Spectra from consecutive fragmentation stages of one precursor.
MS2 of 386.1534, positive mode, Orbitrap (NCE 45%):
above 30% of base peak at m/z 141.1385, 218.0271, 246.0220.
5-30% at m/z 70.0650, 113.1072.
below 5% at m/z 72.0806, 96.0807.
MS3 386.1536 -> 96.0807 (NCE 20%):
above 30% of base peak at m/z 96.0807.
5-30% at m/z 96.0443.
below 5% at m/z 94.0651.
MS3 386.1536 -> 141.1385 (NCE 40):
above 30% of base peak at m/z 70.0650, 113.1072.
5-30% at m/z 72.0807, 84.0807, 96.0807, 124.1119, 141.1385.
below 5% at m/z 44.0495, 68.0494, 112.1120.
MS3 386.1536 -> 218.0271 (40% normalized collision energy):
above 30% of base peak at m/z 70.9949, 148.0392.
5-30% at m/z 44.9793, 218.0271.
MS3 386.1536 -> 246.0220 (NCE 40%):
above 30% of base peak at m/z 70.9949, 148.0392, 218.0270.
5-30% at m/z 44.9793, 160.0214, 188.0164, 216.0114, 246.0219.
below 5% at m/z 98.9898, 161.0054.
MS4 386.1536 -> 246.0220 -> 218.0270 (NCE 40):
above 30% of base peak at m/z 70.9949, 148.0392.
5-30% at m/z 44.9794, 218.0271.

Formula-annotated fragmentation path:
C20H24N3O3S+ -(C14H14N2O3S)-> C6H10N+
C20H24N3O3S+ -(C12H7NO3S)-> C8H17N2+
C20H24N3O3S+ -(C9H16N2O)-> C11H8NO2S+
C20H24N3O3S+ -(C8H16N2)-> C12H8NO3S+ -(CO)-> C11H8NO2S+
What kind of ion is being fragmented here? [M+H]+. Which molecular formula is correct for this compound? C20H23N3O3S. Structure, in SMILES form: O=C(Cc1csc(-c2ccc3c(c2)OCO3)n1)N1CCC(N2CCCC2)C1.
